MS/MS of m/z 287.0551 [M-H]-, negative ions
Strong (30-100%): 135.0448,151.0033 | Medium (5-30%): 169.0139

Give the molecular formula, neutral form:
C15H12O6
Assigned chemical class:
Chalcones and dihydrochalcones
Classify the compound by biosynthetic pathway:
Shikimates and Phenylpropanoids; Flavonoids; Chalcones
Tentative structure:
C(=Cc1ccc(O)c(O)c1)C(=O)c1ccc(O)c(O)c1O
Identity:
Okanin
Known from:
Cacia confusa, Acacia confusa, Bidens pilosa and 11 more
MS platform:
Orbitrap ID-X
Energy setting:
NCE 30%
